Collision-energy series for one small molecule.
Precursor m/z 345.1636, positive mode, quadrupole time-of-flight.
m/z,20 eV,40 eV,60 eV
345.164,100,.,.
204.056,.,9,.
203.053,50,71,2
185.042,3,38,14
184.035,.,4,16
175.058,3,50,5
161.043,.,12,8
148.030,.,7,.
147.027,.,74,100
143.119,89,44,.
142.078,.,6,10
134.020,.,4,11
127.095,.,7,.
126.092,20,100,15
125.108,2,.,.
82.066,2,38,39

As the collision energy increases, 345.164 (C19H25N2O2S+) gives way to 147.027 (C9H7S+) as the dominant ion.
- Ion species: [M+H]+
- Which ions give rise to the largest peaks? 203.053 C12H11OS+, 185.042 C12H9S+, 184.035 C12H8S+, 175.058 C11H11S+, 161.043 C10H9S+, 147.027 C9H7S+, 143.119 C7H15N2O+, 134.020 C8H6S+
- What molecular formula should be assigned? C19H24N2O2S
- Suggested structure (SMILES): NC(=O)CC1CCN(C(=O)CCCc2csc3ccccc23)CC1
